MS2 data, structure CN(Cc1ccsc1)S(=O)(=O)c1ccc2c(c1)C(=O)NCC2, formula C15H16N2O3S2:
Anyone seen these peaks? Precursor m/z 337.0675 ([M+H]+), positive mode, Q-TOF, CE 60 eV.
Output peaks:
147.0680 | 12 C9H9NO+ / 146.0606 | 45 C9H8NO+ / 131.0373 | 2 C8H5NO+ / 129.0574 | 2 C9H7N+ / 119.0501 | 4 C8H7O+ / 118.0657 | 100 C8H8N+ / 117.0573 | 22 C8H7N+ / 99.0068 | 3 / 97.0109 | 54 C5H5S+ / 91.0545 | 57 C7H7+ /
77.0391 | 3 C6H5+
